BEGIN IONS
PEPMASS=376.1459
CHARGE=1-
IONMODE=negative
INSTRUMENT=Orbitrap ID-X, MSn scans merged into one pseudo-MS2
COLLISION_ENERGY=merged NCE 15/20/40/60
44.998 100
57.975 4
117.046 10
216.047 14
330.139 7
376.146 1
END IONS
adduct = [M+HCOO]-
neutral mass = 331.1467
precursor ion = C17H22N5O3S-
fragments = 330.139 C16H20N5OS-, 57.975 CNS-
neutral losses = CH2O2 (formic acid from the adduct) to 330.139
formula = C16H21N5OS
rdbe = 9
groups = amide, aniline nitrogen, thioether, benzene ring
smiles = CC(C)(C)NC(=O)CSc1nnc2n1CCN2c1ccccc1
